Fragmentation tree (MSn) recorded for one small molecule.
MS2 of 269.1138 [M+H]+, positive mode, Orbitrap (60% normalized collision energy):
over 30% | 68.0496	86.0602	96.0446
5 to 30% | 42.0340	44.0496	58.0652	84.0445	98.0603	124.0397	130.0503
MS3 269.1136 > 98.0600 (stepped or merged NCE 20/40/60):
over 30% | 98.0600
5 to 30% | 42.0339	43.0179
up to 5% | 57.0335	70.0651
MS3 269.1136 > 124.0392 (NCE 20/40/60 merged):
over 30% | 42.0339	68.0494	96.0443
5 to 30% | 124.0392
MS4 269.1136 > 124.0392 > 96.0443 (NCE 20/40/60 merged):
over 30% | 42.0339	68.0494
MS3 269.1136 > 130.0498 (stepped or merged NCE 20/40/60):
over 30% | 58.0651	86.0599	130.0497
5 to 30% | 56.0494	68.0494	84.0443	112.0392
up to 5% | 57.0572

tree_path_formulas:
C12H17N2O5+ -(C7H9NO4)-> C5H8NO+
C12H17N2O5+ -(C6H11NO3)-> C6H6NO2+ -(CO)-> C5H6NO+
C12H17N2O5+ -(C7H9NO2)-> C5H8NO3+
{"formula": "C12H16N2O5", "smiles": "Cc1nc(C)c(C(=O)N2CCOCC2CC(=O)O)o1"}
